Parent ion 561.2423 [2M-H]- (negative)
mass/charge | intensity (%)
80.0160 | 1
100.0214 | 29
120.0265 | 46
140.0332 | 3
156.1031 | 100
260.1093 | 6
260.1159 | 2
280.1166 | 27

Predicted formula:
C12H18F3NO3
What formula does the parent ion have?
C24H35F6N2O6-
Identify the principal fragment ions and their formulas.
280.1166 C12H17F3NO3-; 156.1031 C8H14NO2-; 120.0265 C4H4F2NO-
Any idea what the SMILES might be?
O=C(O)CC1(NC(=O)CCC(F)(F)F)CCCCC1
MS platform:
Bruker timsTOF Pro 2
Energy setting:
60 eV
Collision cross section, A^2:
224.3
